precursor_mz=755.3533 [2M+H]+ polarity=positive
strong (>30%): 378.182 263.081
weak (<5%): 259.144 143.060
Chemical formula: C22H23N3O3. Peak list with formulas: 378.182 C22H24N3O3+, 263.081 C16H11N2O2+. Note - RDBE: 13. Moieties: amide, alcohol, benzene ring, pyrrolidine, pyrimidine. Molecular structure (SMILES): Cc1nc2ccccc2c(=O)n1-c1ccc(C(=O)N2CC(C)C(CO)C2)cc1. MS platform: Bruker timsTOF Pro 2. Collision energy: 60 eV. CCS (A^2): 279.3.
